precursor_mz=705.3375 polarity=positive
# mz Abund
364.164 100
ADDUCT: [2M+Na]+
FORMULA: C19H23N3O3
RDBE: 10
INSTRUMENT: Bruker timsTOF Pro 2
COLLISION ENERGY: 40 eV
CCS: 263.3
